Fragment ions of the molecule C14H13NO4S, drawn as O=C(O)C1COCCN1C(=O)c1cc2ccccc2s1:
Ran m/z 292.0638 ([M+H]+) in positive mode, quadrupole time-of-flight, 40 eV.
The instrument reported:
strong, 30-100%:
161.0060 [C9H5OS+]
medium, 5-30%:
133.0110 [C8H5S+]; 89.0393
CCS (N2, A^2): 163.7
